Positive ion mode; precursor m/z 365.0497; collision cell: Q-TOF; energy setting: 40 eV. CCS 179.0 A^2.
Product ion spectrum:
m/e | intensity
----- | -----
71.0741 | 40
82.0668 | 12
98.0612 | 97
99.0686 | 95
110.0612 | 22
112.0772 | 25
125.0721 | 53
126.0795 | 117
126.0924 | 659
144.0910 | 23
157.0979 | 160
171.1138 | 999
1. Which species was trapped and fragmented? [M+H]+
2. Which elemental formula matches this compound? C14H18Cl2N2O3S
3. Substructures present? amide; alcohol; tertiary amine; benzene ring; piperidine; aryl chloride
4. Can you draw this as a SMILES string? NC(=O)C1(O)CCN(CCS(=O)c2cc(Cl)ccc2Cl)CC1
